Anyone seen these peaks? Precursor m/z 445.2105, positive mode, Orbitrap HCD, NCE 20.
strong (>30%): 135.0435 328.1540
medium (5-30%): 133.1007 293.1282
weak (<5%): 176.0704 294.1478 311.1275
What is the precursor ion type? [M+H]+
Identify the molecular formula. C27H28N2O4
The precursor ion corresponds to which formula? C27H29N2O4+
Structure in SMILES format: c1(OC)cc(C(CNC(=O)c2cccc(OC)c2)c2c[nH]c3ccccc23)ccc1OCC
